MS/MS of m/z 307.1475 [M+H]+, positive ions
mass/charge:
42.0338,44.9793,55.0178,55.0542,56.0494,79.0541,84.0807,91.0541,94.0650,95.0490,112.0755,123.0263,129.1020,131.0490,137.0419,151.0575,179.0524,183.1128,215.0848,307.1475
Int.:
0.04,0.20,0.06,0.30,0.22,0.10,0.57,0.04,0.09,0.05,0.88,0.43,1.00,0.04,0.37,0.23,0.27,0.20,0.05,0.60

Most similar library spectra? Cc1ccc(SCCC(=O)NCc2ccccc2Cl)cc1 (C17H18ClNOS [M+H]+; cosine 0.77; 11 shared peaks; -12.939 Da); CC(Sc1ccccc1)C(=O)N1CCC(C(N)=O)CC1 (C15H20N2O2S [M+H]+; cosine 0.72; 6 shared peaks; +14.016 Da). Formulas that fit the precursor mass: C16H22N2O2S (+0.1 ppm), C10H21F3N2O5 (-0.1 ppm), C24H18 (-2.0 ppm), C11H17F3N6O (-4.5 ppm); 13 CHNOPSFCl formulas within 5 ppm. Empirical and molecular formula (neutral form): C16H22N2O2S. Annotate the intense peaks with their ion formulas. 129.1020 C6H13N2O+; 112.0755 C6H10NO+; 84.0807 C5H10N+. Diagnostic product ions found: 84.0807 = tetrahydropyridinium (piperidine type). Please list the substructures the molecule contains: amide, thioether, benzene ring, piperidine. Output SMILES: C(CSc1ccc(C)cc1)C(=O)N1CCC(C(N)=O)CC1. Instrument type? Orbitrap ID-X, MSn scans merged into one pseudo-MS2. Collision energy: merged NCE 20/30/40/60.
